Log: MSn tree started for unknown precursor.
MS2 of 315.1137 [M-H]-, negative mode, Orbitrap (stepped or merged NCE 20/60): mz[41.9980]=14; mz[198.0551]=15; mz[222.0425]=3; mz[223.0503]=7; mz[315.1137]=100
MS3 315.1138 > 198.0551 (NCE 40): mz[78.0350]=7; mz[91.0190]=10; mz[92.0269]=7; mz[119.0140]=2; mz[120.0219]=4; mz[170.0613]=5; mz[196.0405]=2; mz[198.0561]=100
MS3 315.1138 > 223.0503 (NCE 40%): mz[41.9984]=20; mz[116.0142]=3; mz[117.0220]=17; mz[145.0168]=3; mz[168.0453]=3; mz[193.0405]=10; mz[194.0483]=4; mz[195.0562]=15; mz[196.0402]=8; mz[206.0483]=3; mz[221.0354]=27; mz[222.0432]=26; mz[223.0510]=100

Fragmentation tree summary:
C20H15N2O2- -(C7H8)-> C13H7N2O2-
1. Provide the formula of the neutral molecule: C20H16N2O2
2. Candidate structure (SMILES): Cc1cccc(C(=O)Nc2ccc(C(=O)c3ccncc3)cc2)c1
